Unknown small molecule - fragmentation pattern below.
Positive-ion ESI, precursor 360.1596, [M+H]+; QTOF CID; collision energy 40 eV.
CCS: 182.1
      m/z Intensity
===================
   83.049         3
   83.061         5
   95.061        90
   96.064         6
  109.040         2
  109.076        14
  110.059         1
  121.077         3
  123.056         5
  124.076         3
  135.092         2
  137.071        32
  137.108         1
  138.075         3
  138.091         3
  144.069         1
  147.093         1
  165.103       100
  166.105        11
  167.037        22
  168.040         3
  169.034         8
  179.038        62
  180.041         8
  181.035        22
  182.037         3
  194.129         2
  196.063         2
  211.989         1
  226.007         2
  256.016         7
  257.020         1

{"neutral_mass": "359.1513", "precursor_ion": "C18H23ClN5O+", "fragments": "179.038 C9H8ClN2+; 167.037 C8H8ClN2+; 165.103 C9H13N2O+; 137.071 C7H9N2O+; 123.056 C6H7N2O+; 109.076 C6H9N2+; 95.061 C5H7N2+; 83.061 C4H7N2+", "formula": "C18H22ClN5O", "rdbe": "10", "groups": "secondary amine, benzene ring, imidazole, pyrazole, aryl chloride", "smiles": "Cn1cc(C2OCCCC2NCc2nc3cc(Cl)ccc3n2C)cn1"}
